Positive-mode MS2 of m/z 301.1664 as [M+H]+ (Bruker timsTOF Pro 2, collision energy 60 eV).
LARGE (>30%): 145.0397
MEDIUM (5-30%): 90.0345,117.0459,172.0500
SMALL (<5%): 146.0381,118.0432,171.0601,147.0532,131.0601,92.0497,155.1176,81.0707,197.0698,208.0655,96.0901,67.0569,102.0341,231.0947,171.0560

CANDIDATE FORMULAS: C10H26Cl2N6 (-1.6 ppm), C16H20N4O2 (+1.7 ppm), C9H25FN6S2 (+8.4 ppm), C9H25N4O5P (+9.6 ppm); 26 CHNOPSFCl formulas within 10 ppm
FORMULA: C16H20N4O2
FRAGMENTS: 145.0397 C8H5N2O+, 117.0459 C7H5N2+
GROUPS: amide, primary amine, benzene ring, pyrimidine
SMILES: NCC(NC(=O)c1nc2ccccc2c(=O)[nH]1)C1CCCC1
